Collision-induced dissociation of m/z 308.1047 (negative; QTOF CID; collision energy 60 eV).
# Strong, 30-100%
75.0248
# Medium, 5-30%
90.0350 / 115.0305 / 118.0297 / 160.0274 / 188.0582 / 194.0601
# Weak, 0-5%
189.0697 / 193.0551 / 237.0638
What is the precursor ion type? [M-H]-. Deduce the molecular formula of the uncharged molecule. C17H15N3O3. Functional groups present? amide, benzene ring, pyrimidine. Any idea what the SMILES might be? CCn1c(=O)[nH]c2cc(C(=O)Nc3ccccc3)ccc2c1=O.
